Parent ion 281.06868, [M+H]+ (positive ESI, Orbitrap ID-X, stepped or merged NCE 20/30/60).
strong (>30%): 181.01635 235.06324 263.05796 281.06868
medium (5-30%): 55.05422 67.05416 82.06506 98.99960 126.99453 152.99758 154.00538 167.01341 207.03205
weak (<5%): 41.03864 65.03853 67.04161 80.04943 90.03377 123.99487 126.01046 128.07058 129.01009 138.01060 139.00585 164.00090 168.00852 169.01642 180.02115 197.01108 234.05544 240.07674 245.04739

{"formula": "C13H13ClN2O3", "groups": "carboxylic acid, aniline nitrogen, benzene ring, piperidine, aryl chloride", "smiles": "O=C(O)C1CCN(c2noc3ccc(Cl)cc23)CC1"}
